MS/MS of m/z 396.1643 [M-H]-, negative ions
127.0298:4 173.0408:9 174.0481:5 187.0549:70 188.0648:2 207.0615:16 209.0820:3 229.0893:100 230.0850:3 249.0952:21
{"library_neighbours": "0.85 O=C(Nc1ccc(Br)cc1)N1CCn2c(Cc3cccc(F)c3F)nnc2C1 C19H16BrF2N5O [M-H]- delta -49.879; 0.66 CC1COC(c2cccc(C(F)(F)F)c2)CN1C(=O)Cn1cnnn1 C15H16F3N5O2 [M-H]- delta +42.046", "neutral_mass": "397.1714", "formula": "C21H21F2N5O", "smiles": "O=C(NCCc1ccccc1)N1CCn2c(Cc3cccc(F)c3F)nnc2C1", "instrument": "Bruker timsTOF Pro 2", "collision_energy": "40 eV", "ccs": "194.2"}
